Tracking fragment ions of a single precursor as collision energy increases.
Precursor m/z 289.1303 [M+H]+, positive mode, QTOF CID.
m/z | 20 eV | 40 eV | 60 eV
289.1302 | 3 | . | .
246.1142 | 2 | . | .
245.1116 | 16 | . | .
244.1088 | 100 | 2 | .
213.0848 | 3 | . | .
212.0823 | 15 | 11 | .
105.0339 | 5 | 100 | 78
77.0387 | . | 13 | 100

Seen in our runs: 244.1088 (C13H14N3O2+) tops the low-energy scan, 77.0387 (C6H5+) tops the high-energy scan.
Q: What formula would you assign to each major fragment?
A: 244.1088 C13H14N3O2+, 212.0823 C12H10N3O+, 77.0387 C6H5+
Q: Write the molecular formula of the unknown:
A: C14H16N4O3
Q: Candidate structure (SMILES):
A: COC1CC(C(N)=O)N(c2noc(-c3ccccc3)n2)C1
Q: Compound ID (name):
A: (2S,4S)-4-methoxy-1-(5-phenyl-1,2,4-oxadiazol-3-yl)pyrrolidine-2-carboxamide
